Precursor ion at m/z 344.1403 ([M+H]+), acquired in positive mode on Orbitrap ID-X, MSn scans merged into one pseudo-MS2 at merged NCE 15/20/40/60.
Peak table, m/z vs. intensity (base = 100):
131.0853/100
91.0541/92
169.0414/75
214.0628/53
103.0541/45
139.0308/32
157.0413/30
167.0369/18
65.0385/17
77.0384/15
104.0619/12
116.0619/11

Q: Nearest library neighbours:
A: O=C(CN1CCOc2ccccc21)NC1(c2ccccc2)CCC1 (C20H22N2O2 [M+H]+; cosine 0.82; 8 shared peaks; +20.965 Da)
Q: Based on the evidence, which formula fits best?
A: C20H22ClNO2
Q: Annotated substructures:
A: amide, benzene ring, aryl chloride
Q: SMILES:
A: Cc1cc(OCC(=O)NC2CCCc3ccccc32)cc(C)c1Cl
